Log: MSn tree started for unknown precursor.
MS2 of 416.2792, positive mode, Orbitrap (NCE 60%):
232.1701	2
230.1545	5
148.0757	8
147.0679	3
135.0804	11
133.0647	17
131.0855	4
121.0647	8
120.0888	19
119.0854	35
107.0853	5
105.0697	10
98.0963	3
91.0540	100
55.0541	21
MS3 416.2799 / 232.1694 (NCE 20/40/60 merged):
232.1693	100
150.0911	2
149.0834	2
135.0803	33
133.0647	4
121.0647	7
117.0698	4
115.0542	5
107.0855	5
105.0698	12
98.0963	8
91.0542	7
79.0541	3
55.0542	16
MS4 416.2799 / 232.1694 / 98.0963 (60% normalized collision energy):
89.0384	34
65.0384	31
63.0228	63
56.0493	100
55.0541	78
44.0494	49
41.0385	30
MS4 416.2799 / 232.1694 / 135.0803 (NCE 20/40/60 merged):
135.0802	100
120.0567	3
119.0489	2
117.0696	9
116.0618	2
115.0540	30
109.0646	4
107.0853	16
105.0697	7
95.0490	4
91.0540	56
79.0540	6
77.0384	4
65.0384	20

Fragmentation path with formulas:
C25H38NO4+, minus C10H16O3 gives C15H22NO+, minus C9H10O gives C6H12N+
C25H38NO4+, minus C10H16O3 gives C15H22NO+, minus C6H11N gives C9H11O+
Adduct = [M+H]+
Formula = C25H37NO4
Smiles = OCc1cc(C(O)CNCCCCCCOCCCCc2ccccc2)ccc1O
Name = salmeterol
